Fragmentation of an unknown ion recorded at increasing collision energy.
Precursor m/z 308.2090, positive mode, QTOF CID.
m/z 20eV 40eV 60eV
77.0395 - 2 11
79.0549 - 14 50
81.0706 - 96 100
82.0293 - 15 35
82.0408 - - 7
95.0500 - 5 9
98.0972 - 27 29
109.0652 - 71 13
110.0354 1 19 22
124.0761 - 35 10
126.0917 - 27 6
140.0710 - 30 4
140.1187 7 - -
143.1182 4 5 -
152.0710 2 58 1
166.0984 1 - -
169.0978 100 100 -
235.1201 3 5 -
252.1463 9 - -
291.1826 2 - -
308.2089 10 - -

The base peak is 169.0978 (C8H13N2O2+) when the collision energy is low and 81.0706 (C6H9+) when it is high.
By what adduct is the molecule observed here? [M+H]+. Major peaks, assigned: 169.0978 C8H13N2O2+, 152.0710 C8H10NO2+, 140.0710 C7H10NO2+, 126.0917 C7H12NO+, 124.0761 C7H10NO+, 110.0354 C4H4N3O+, 109.0652 C7H9O+, 98.0972 C6H12N+. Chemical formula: C15H25N5O2. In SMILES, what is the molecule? CC1CCC(C(N)=O)CN1C(=O)Nc1cnn(C(C)(C)C)c1. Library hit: N1-(1-tert-butyl-1H-pyrazol-4-yl)-6-methylpiperidine-1,3-dicarboxamide.
